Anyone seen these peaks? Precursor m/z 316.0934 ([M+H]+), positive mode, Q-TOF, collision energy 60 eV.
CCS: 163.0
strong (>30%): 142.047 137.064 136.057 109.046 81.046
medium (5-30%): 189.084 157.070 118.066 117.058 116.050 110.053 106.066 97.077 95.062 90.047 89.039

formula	C13H15F2N3O2S
smiles	Cc1cnn(C)c1S(=O)(=O)Nc1cccc(C(C)(F)F)c1
